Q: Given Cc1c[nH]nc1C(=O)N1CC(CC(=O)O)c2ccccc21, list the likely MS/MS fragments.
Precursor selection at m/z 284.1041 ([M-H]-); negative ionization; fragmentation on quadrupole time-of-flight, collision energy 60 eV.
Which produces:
strong (>30%): 130.066 [C9H8N-]
medium (5-30%): 79.030 [C4H3N2-] 81.046 [C4H5N2-] 116.050 [C8H6N-] 128.050 [C9H6N-]
weak (<5%): 132.081 [C9H10N-] 140.050 [C10H6N-] 144.046 [C9H6NO-]
Collision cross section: 165.3
